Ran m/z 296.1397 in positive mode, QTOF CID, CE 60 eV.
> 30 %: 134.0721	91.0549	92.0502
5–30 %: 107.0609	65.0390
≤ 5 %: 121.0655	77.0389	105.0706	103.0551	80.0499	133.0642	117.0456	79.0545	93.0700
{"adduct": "[M+H]+", "formula": "C17H17N3O2", "smiles": "N(C(=O)CCc1ccccc1OC)c1nc2ccccc2[nH]1"}
